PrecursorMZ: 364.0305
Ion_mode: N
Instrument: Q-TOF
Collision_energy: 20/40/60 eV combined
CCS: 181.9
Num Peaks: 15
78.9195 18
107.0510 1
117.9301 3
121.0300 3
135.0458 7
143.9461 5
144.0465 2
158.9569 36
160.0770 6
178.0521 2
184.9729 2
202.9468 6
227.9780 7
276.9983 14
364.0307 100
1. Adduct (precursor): [M-H]-
2. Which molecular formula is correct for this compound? C15H16BrN3O3
3. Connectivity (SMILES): Cc1n[nH]c(C(=O)N2CCOC(c3cccc(O)c3)C2)c1Br
